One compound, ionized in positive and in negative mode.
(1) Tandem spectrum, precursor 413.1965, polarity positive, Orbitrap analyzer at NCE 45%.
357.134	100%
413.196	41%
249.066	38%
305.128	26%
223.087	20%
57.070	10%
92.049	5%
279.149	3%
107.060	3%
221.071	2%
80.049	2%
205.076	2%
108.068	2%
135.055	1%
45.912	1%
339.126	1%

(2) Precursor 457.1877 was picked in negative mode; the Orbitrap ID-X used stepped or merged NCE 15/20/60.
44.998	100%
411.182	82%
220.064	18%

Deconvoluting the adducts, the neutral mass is 412.1892 from 413.1965 as [M+H]+, 412.1895 from 457.1877 as [M+HCOO]-.
FORMULA: C25H24N4O2
FRAGMENTS: from the [M+H]+ precursor, 357.134 C21H17N4O2+, 305.128 C19H17N2O2+, 249.066 C15H9N2O2+, 223.087 C14H11N2O+, 57.070 C4H9+
SMILES: CC(C)Cn1c(=O)c(-c2ccc(C(=O)NCc3ccncc3)cc2)nc2ccccc21
NAME: 4-[4-(2-METHYLPROPYL)-3-OXO-3,4-DIHYDROQUINOXALIN-2-YL]-N-[(PYRIDIN-4-YL)METHYL]BENZAMIDE
